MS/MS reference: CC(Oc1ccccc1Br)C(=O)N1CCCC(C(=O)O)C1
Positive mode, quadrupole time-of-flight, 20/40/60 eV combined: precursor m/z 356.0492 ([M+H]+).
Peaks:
m/z, intensità [%], assegnazione
84.0810, 77, C5H10N+
112.0761, 65, C6H10NO+
120.0573, 55, C8H8O+
128.0709, 68, C6H10NO2+
130.0865, 40, C6H12NO2+
140.1073, 50, C8H14NO+
156.1022, 72, C8H14NO2+
166.0869, 100, C9H12NO2+
184.0974, 35, C9H14NO3+
185.1050, 31, C9H15NO3+
198.9754, 31, C8H8BrO+
356.0496, 75, C15H19BrNO4+
Collision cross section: 167.4
